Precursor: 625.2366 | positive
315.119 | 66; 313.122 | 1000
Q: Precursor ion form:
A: [2M+H]+
Q: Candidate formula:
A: C14H20N2O4S
Q: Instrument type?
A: Bruker timsTOF Pro 2
Q: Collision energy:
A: 20 eV
Q: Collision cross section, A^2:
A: 239.3
